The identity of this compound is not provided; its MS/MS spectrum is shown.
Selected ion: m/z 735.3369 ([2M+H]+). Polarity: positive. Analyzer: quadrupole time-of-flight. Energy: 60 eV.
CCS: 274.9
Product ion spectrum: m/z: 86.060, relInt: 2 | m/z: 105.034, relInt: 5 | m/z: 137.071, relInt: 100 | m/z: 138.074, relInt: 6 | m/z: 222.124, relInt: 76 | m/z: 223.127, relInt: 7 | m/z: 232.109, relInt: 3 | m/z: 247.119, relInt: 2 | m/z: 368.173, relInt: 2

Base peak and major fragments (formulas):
232.109 C12H14N3O2+, 222.124 C11H16N3O2+, 137.071 C7H9N2O+
Which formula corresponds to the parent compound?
C19H21N5O3
Ring/double-bond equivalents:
12
Which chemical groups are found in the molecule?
amide, benzene ring, morpholine, pyrazole
Predicted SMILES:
CC(C)c1cc(C(=O)N2CCOCC2c2noc(-c3ccccc3)n2)n[nH]1
